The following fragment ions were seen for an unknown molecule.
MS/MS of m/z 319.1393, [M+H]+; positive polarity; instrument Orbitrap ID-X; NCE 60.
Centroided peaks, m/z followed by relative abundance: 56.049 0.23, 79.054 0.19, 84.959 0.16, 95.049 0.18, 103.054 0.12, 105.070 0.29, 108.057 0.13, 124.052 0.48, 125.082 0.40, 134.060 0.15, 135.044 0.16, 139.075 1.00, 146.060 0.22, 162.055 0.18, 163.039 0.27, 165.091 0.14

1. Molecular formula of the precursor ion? C15H19N4O4+
2. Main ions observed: 139.075 C8H11O2+; 125.082 C5H9N4+; 124.052 C7H8O2+
3. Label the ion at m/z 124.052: C7H8O2+
4. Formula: C15H18N4O4
5. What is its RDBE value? 9
6. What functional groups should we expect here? carboxylic acid; methoxy; tertiary amine; benzene ring
7. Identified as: 2-(3,5-dimethoxyphenyl)-2-{5H,6H,7H,8H-[1,2,4]triazolo[1,5-a]pyrazin-7-yl}acetic acid
8. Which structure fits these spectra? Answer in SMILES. COc1cc(OC)cc(C(C(=O)O)N2CCn3ncnc3C2)c1
